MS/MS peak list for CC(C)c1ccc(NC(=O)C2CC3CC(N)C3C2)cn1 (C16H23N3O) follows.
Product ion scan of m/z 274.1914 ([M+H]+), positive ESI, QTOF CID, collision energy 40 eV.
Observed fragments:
peak_mz = 137.108 120.081 231.150 95.086 93.071 163.087 91.055 77.039 79.055 135.092 122.085 92.050 67.054 121.065 108.081 215.117
Relative intensity = 100 76 74 58 58 53 36 32 29 26 23 16 16 14 14 12
ann = [C8H13N2+] [C8H10N+] [C14H19N2O+] [C7H11+] [C7H9+] [C9H11N2O+] [C7H7+] [C6H5+] [C6H7+] [C8H11N2+] [C7H10N2+] [C6H6N+] [C5H7+] [C8H9O+] [C7H10N+] [C13H15N2O+]
CCS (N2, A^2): 176.0
